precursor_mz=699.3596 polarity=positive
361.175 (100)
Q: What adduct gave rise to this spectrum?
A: [2M+Na]+
Q: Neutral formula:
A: C18H22N6O
Q: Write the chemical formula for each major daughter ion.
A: 361.175 C18H22N6NaO+
Q: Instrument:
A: Bruker timsTOF Pro 2
Q: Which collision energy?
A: 20/40/60 eV combined
Q: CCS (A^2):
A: 263.2
